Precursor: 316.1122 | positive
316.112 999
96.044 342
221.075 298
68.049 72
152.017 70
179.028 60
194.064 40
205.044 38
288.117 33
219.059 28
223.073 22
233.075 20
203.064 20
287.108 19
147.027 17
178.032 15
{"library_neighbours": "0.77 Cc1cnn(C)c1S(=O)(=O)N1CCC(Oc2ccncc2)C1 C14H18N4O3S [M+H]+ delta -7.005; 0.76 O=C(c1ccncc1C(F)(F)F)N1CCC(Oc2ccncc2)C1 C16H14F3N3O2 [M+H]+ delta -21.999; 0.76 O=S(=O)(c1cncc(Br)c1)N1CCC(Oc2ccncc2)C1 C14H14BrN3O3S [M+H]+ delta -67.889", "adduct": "[M+H]+", "neutral_mass": "315.1041", "candidate_formulas": "C16H17N3O2S (+2.5 ppm), C14H22NO3PS (-2.8 ppm), C11H18ClN7S (+5.2 ppm); 49 CHNOPSFCl formulas within 10 ppm", "formula": "C16H17N3O2S", "fragments": "288.117 C15H18N3OS+, 221.075 C11H13N2OS+, 205.044 C10H9N2OS+, 179.028 C8H7N2OS+, 96.044 C5H6NO+, 68.049 C4H6N+", "smiles": "Cc1cc(Cn2cnc3sc4c(c3c2=O)CCC(C)C4)on1", "instrument": "Bruker timsTOF Pro 2", "collision_energy": "stepped 20/40/60 eV", "ccs": "176.4"}
